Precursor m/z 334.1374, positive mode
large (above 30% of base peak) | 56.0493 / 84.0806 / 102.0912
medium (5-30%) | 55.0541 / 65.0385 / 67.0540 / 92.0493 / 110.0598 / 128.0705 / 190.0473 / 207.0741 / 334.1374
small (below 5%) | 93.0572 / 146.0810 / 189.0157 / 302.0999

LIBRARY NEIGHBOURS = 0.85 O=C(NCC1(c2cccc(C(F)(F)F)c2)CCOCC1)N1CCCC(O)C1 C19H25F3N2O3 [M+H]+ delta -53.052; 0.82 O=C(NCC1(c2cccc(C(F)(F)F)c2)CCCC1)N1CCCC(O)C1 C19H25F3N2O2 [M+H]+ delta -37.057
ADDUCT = [M+H]+
CANDIDATE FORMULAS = C14H18F3N3O3 (+0.3 ppm), C20H19N3S (+0.5 ppm), C16H22ClF2NO2 (-1.8 ppm); 25 CHNOPSFCl formulas within 5 ppm
FORMULA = C14H18F3N3O3
FRAGMENTS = 102.0912 C5H12NO+, 84.0806 C5H10N+, 56.0493 C3H6N+
RDBE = 6
SMILES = O=C(NCc1cccnc1OCC(F)(F)F)N1CCCC(O)C1
INSTRUMENT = Orbitrap ID-X, MSn scans merged into one pseudo-MS2
COLLISION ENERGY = NCE 20/30/40/60 merged
